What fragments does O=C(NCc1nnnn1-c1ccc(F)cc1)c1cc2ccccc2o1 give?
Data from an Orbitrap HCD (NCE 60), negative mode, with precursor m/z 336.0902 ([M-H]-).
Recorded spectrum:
41.9980;9 = CNO-
42.0093;15
88.0187;2
115.0295;6
117.0340;10 = C8H5O-
135.0358;100
198.0426;3 = C9H4N5O-
245.0711;4
